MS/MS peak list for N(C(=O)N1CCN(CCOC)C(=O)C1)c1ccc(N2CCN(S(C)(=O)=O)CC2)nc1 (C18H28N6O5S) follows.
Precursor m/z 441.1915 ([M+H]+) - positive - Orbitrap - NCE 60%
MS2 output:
136.050 100
135.042 17
162.066 15
148.050 11
68.049 10
157.097 8
127.086 7
160.050 7
69.057 7
189.077 6
125.071 6
149.058 5
283.086 5
146.047 5
204.100 4
97.076 3
